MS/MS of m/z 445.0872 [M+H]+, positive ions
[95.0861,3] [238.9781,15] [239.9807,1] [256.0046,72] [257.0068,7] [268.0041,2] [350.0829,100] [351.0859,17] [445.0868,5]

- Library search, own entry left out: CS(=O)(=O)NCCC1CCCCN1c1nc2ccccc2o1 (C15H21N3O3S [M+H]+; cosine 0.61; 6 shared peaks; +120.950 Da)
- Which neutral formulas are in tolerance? C14H23ClFN4O5PS (0.0 ppm), C18H22Cl2N4O3S (+2.2 ppm), C24H19F3OS2 (-6.8 ppm), C17H13FN8O4S (+7.8 ppm), C30H11F3O (+8.4 ppm); 362 CHNOPSFCl formulas within 10 ppm
- Candidate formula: C18H22Cl2N4O3S
- Proposed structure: CS(=O)(=O)NC1(CNC(=O)c2ccn(-c3ccc(Cl)c(Cl)c3)n2)CCCCC1
- Compound: 1-(3,4-dichlorophenyl)-N-[(1-methanesulfonamidocyclohexyl)methyl]-1H-pyrazole-3-carboxamide
- Which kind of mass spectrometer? Bruker timsTOF Pro 2
- Collision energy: 20 eV
- Collision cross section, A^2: 205.5
